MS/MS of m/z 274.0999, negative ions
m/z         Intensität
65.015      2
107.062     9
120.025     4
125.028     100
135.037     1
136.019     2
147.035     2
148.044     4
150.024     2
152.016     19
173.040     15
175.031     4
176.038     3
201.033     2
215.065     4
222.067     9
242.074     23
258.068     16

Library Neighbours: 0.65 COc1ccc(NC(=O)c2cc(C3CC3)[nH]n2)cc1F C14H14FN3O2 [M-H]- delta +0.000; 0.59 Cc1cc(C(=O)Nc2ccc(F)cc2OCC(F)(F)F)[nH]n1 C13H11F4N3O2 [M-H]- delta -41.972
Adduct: [M-H]-
Neutral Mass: 275.1070
Candidate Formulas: C14H14FN3O2 (+0.6 ppm), C15H18NO2P (-1.2 ppm), C11H18ClF4N (+2.9 ppm), C8H20Cl2FN5 (-2.9 ppm), C11H15F2N3O3 (-3.5 ppm); 24 CHNOPSFCl formulas within 10 ppm
Formula: C14H14FN3O2
Fragments: 258.068 C13H9FN3O2-, 242.074 C13H9FN3O-, 222.067 C13H8N3O-, 152.016 C7H3FNO2-, 125.028 C6H4FNO-
Neutral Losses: CH4O (methanol) to 242.074
Groups: amide; methoxy; benzene ring; pyrazole; aryl fluoride
Name: 5-cyclopropyl-N-(4-fluoro-2-methoxyphenyl)-1H-pyrazole-3-carboxamide
Smiles: COc1cc(F)ccc1NC(=O)c1cc(C2CC2)[nH]n1
Instrument: Bruker timsTOF Pro 2
Collision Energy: 40 eV
Ccs: 166.5
